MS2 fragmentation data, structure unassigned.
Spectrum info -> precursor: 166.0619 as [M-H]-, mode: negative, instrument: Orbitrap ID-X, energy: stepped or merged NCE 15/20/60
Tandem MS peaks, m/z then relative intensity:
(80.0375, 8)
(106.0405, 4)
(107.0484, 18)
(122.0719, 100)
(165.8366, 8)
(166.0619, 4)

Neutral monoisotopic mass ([M-H]-): 166.0619 + 1.0073 = 167.0692 Da
Only C7H9N3O2 satisfies the 5 ppm criterion, deviating by -1.8 ppm (RDBE 5).
Here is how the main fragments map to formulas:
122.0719 C6H8N3-, loss of carbon dioxide (CO2)
107.0484 C5H5N3-, loss of C2H3O2
106.0405 C5H4N3-, loss of C2H4O2
80.0375 C4H4N2-, loss of C3H4NO2
NP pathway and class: Alkaloids; Histidine alkaloids
Identified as Spinacine (C7H9N3O2); SMILES: O=C(O)C1Cc2nc[nH]c2CN1
